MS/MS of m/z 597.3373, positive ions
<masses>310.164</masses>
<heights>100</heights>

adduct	[2M+Na]+
formula	C15H21N5O
fragments	310.164 C15H21N5NaO+
instrument	Bruker timsTOF Pro 2
collision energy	20/40/60 eV combined
ccs	229.3
